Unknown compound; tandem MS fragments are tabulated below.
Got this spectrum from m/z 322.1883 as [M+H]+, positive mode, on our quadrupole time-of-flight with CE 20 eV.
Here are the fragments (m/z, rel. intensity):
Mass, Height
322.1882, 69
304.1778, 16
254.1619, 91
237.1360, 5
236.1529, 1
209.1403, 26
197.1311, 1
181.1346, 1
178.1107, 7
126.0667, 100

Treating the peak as [M+H]+ leaves a neutral of 322.1883 - 1.0073 = 321.1810 Da.
Filtering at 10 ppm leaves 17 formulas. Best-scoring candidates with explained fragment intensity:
C12H24FN5O4 -0.7 ppm, 100%
C13H28N3O4P -2.2 ppm, 100%
C15H23N5O3 +2.9 ppm, 100%
C9H24N9O2P +6.1 ppm, 100%
C10H21F2N9O -8.4 ppm, 100%
Fragment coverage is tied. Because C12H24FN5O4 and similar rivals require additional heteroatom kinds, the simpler C15H23N5O3 is chosen (+2.9 ppm; RDBE 7).
Fragment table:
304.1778 C15H22N5O2+, loss of water (H2O)
254.1619 C11H20N5O2+, loss of C4H4O
237.1360 C11H17N4O2+, loss of C4H7NO
209.1403 C10H17N4O+, loss of C5H7NO2
178.1107 C8H12N5+, loss of C7H12O3
126.0667 C5H8N3O+, loss of C10H16N2O2
Substructures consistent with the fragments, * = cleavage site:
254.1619 *NC1CCCCN(Cc2nn(C)c(=O)n2C)C1=O
237.1360 *C1CCCCN(Cc2nn(C)c(=O)n2C)C1=O
126.0667 *Cc1nn(C)c(=O)n1C
Conclusion: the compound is Cn1nc(CN2CCCCC(NC(=O)C3CC3)C2=O)n(C)c1=O, formula C15H23N5O3.
